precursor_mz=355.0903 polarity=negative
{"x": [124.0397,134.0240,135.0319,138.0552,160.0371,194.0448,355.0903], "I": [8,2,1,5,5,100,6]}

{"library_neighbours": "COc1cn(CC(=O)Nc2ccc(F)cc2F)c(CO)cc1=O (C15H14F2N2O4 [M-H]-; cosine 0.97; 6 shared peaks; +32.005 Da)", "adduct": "[M-H]-", "formula": "C16H15F3N2O4", "fragments": "194.0448 C9H8NO4-, 160.0371 C7H5F3N-, 124.0397 C6H6NO2-", "groups": "amide, alcohol, methoxy, benzene ring, pyridine, trifluoromethyl", "smiles": "COc1cn(CC(=O)Nc2cccc(C(F)(F)F)c2)c(CO)cc1=O", "instrument": "Orbitrap ID-X", "collision_energy": "NCE 20%"}
